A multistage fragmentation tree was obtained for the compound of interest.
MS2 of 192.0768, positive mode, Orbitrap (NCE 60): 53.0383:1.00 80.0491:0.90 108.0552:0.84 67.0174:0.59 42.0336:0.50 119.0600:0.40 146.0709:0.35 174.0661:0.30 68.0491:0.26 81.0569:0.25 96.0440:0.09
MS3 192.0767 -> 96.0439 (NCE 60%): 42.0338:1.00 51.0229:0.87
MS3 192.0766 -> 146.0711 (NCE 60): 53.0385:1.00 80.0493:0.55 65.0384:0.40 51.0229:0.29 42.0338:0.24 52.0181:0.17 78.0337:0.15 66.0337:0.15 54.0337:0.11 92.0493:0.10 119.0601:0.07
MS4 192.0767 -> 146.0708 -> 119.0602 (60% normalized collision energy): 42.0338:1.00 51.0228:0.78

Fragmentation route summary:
C9H10N3O2+ -(CH2O2)-> C8H8N3+ -(CHN)-> C7H7N2+
Adduct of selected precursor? [M+H]+
Which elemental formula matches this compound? C9H9N3O2
Structure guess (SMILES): n12nccc1nc(C)c(C(=O)O)c2C
